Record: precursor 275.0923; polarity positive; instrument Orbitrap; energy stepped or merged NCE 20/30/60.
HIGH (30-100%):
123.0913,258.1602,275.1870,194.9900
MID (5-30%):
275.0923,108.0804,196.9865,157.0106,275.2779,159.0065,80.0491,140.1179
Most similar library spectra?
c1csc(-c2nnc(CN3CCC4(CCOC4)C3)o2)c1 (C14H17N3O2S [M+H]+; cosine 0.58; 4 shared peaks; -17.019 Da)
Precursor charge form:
[M+Na]+
Formulas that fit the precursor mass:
C13H17ClN2O (+0.5 ppm), C12H17N2O2P (+1.2 ppm), C8H14F2N4O3 (-1.3 ppm); 7 CHNOPSFCl formulas within 5 ppm
What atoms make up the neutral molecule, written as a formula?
C13H17ClN2O
Q: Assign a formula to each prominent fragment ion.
123.0913 C7H11N2+; 108.0804 C7H10N+; 80.0491 C5H6N+
What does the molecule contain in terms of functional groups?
amide, pyridine, aryl chloride
Identify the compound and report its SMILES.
CC(NC(=O)c1ncccc1Cl)C1CCCC1
